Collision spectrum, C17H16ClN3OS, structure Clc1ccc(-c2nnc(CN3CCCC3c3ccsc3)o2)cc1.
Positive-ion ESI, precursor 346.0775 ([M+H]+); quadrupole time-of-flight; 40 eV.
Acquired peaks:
strong (>30%): 97.0113 137.0426 166.0692
medium (5-30%): 103.0548 149.0426 181.0173
weak (<5%): 135.0272
Ion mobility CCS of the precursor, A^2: 183.9
